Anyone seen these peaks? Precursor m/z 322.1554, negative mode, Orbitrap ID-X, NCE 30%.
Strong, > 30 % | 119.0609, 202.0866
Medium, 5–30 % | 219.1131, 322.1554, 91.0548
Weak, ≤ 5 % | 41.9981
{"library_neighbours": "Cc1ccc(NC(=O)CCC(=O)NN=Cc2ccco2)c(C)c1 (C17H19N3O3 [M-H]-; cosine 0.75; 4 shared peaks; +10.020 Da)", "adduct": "[M-H]-", "candidate_formulas": "C9H19F2N9O2 (-0.9 ppm), C19H21N3O2 (-2.2 ppm), C10H23FN7O2P (-2.5 ppm), C12H21N9S (-4.3 ppm); 13 CHNOPSFCl formulas within 5 ppm", "formula": "C19H21N3O2", "diagnostic_ions": "41.9981 = cyanate", "smiles": "CC(C)C(NC(=O)c1ccccc1)C(=O)NN=Cc1ccccc1"}
